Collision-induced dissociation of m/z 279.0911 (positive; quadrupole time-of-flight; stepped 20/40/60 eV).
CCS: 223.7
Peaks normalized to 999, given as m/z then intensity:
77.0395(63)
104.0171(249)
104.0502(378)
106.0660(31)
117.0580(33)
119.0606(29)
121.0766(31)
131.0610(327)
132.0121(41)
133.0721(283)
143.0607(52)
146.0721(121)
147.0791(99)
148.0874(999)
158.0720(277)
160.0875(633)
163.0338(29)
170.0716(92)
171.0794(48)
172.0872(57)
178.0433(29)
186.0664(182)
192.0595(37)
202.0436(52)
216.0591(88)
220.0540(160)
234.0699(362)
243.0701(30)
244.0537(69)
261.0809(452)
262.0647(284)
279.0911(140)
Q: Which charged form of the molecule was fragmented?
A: [M+H]+
Q: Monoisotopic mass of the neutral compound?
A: 278.0837
Q: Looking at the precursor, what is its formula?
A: C12H15N4O2S+
Q: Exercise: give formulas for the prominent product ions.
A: 262.0647 C12H12N3O2S+; 261.0809 C12H13N4OS+; 234.0699 C11H12N3OS+; 160.0875 C9H10N3+; 158.0720 C9H8N3+; 148.0874 C8H10N3+; 131.0610 C8H7N2+; 104.0171 C3H6NOS+
Q: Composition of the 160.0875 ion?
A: C9H10N3+
Q: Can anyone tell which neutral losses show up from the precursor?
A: H3N (ammonia) to 262.0647, H2O (water) to 261.0809, CH3NO (formamide (or NH3 + CO)) to 234.0699
Q: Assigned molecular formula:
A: C12H14N4O2S
Q: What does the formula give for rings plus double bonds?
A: 8
Q: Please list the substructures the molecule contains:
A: amide, thioether, benzene ring, pyrazole
Q: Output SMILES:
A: Cc1ccc(NC(=O)CSCC(N)=O)c2[nH]ncc12
